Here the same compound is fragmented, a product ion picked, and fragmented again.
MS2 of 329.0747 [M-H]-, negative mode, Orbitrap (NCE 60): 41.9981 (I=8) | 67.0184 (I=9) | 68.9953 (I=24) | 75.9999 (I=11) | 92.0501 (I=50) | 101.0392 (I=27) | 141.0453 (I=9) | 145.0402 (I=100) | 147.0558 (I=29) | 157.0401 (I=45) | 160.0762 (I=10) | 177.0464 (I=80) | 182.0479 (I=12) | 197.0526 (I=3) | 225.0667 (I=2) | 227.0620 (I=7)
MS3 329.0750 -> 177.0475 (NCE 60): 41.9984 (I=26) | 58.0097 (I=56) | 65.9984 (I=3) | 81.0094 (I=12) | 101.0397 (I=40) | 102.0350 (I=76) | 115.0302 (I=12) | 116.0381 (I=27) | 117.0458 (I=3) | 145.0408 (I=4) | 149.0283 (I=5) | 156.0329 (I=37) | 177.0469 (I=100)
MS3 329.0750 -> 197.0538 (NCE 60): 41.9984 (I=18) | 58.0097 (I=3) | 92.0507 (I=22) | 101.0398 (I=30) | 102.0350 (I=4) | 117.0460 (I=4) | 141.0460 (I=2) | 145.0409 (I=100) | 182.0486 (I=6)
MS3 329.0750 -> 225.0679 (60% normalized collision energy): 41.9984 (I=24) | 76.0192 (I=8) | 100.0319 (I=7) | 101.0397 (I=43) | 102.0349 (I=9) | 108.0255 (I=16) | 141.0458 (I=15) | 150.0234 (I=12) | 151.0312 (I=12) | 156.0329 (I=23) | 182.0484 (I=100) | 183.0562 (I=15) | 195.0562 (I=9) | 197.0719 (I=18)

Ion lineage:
C14H12F3N2O4- -(C5H6F2O3)-> C9H6FN2O-
FORMULA	C14H13F3N2O4
SMILES	O=C(NCC(F)(F)F)c1ccccc1NC(=O)C1CC1C(=O)O
